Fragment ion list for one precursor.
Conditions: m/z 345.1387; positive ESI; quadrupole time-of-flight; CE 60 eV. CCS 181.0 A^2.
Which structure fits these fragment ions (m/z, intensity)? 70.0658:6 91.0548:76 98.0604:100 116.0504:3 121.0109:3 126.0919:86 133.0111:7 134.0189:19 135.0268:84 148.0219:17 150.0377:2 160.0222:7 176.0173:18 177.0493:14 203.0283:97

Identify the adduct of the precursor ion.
[M+H]+
Give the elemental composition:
C17H20N4O2S
Candidate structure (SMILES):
O=C(NCCCN1CCCC1=O)Nc1nc(-c2ccccc2)cs1
